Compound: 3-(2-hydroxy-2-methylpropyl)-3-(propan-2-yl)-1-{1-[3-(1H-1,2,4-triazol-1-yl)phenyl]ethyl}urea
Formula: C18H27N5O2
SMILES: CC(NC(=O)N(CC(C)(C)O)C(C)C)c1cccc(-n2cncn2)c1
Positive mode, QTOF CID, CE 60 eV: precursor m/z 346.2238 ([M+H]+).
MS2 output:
strong (>30%): 172.088 157.065 146.072 145.077 130.066 118.066 117.058 114.129 103.055 91.055 72.081
medium (5-30%): 189.115 128.050 117.071 115.056 77.039
Collision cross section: 178.7
